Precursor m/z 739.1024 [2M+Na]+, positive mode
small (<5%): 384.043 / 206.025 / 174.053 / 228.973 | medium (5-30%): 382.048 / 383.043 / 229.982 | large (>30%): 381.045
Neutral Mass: 358.0558
Formula: C16H14N4O2S2
Fragments: 229.982 C8H5N3NaS2+
Smiles: CC(Sc1nnc2sc3ccccc3n12)C(=O)NCc1ccco1
Instrument: Bruker timsTOF Pro 2
Collision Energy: stepped 20/40/60 eV
Ccs: 256.9
